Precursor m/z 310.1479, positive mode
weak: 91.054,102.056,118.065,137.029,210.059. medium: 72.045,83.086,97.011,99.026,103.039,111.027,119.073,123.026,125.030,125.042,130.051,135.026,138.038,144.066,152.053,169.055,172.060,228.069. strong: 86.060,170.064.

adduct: [M+H]+
neutral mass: 309.1399
formula: C16H23NO3S
precursor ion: C16H24NO3S+
fragments: 170.064 C8H12NOS+; 125.030 C6H7NS+; 86.060 C4H8NO+
smiles: C1(c2cccs2)CN(C(=O)COC2CCCCC2)CCO1
instrument: Bruker timsTOF Pro 2
collision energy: 40 eV
ccs: 176.9
